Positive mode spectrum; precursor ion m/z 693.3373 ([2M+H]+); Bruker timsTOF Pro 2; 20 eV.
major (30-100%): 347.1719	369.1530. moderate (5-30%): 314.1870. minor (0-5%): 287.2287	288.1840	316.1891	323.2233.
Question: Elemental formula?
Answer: C17H22N4O4
Question: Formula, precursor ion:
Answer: C34H45N8O8+
